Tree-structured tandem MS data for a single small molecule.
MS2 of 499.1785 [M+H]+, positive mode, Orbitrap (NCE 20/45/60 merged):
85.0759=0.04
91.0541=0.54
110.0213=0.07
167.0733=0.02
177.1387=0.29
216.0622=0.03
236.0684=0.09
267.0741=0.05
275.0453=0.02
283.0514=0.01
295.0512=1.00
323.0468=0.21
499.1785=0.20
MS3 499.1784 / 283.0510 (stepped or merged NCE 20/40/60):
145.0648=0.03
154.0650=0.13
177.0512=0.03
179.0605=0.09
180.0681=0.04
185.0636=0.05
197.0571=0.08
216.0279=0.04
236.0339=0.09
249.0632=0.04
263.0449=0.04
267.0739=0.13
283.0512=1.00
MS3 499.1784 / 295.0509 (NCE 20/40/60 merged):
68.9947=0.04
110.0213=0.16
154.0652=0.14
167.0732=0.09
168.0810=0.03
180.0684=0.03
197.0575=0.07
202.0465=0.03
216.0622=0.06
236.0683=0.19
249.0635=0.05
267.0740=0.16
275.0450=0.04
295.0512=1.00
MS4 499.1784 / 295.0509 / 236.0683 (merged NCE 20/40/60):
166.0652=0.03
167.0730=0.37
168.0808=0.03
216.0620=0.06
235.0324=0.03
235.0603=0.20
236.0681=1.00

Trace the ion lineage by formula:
C26H26F3N4OS+, minus C13H16N2O gives C13H10F3N2S+
C26H26F3N4OS+, minus C12H16N2O gives C14H10F3N2S+, minus CHNS gives C13H9F3N+
Formula	C26H25F3N4OS
Smiles	O=C(CSc1nc2c(c(C(F)(F)F)n1)CCc1ccccc1-2)N1CCN(Cc2ccccc2)CC1
